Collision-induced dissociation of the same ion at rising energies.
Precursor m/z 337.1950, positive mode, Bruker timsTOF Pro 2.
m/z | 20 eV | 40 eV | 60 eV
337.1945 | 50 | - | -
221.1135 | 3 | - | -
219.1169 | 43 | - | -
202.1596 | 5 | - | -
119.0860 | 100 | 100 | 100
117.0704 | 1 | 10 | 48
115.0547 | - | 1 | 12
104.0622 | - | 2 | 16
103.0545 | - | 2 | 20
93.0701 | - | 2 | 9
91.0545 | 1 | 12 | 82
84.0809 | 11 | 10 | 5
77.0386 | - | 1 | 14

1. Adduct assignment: [M+H]+
2. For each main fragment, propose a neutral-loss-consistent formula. 119.0860 C9H11+, 117.0704 C9H9+, 115.0547 C9H7+, 104.0622 C8H8+, 103.0545 C8H7+, 91.0545 C7H7+, 84.0809 C5H10N+, 77.0386 C6H5+
3. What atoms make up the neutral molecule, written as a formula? C18H28N2O2S
4. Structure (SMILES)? N1(C(C)c2ccccc2C)CCC(N2CCS(=O)(=O)CC2)CC1
5. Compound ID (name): 4-{1-[1-(2-methylphenyl)ethyl]piperidin-4-yl}-1lambda6-thiomorpholine-1,1-dione
